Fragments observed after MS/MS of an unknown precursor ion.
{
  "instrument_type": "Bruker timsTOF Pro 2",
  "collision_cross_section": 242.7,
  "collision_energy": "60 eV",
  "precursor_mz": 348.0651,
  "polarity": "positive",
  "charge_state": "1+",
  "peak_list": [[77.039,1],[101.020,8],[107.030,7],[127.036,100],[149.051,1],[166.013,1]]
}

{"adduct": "[M+H]+", "formula": "C13H15F2N3O2S2", "smiles": "CC(C)Cc1nnc(NS(=O)(=O)Cc2ccc(F)cc2F)s1"}
